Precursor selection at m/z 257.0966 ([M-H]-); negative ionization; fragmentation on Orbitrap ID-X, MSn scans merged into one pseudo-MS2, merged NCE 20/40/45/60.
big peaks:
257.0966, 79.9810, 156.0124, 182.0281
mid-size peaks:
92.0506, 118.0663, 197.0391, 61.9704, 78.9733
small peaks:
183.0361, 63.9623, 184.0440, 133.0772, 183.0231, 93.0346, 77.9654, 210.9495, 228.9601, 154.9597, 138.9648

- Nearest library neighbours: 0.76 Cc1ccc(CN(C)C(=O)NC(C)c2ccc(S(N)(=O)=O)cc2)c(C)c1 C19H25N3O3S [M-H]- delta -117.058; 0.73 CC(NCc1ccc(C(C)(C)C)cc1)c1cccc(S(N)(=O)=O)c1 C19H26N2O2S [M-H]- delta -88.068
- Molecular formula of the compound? C11H18N2O3S
- Any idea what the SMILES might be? c1(C(C)NCC(C)O)cccc(S(N)(=O)=O)c1
